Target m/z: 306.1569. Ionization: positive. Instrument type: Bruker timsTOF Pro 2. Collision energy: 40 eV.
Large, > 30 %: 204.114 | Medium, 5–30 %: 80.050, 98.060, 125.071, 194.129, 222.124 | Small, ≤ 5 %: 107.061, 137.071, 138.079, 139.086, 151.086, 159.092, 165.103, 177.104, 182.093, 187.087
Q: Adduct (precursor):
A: [M+H]+
Q: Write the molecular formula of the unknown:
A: C14H19N5O3
Q: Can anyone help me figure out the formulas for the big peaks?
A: 222.124 C11H16N3O2+; 204.114 C11H14N3O+; 194.129 C10H16N3O+; 98.060 C5H8NO+; 80.050 C5H6N+
Q: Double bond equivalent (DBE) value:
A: 8
Q: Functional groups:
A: alcohol, tertiary amine, pyrrolidine, pyrimidine
Q: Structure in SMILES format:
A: CCc1cc(O)nc(CN2CC(O)CC2c2nc(C)no2)n1
